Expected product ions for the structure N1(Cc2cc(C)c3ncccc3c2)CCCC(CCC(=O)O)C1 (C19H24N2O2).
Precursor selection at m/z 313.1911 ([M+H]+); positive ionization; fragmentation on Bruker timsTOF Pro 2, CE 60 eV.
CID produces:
s (30-100%): 154.066 [C11H8N+] / 156.081 [C11H10N+]. m (5-30%): 117.058 [C8H7N+] / 127.055 [C10H7+] / 128.059 / 129.068 / 130.066 [C9H8N+] / 141.058 [C10H7N+]. w (0-5%): 78.035 [C5H4N+].
Ion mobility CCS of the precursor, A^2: 179.0
